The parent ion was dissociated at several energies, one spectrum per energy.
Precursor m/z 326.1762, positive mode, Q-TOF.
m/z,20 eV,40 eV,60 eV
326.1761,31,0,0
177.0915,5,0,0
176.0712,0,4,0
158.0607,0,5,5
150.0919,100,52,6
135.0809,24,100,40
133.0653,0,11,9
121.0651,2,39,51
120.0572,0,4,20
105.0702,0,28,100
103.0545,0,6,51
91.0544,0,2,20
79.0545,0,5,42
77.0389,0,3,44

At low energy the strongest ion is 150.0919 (C9H12NO+), but at high energy 105.0702 (C8H9+) outgrows it.
ADDUCT	[M+H]+
FORMULA	C20H23NO3
SMILES	COc1cccc(C(C)CC(=O)N2CCc3ccc(O)cc3C2)c1
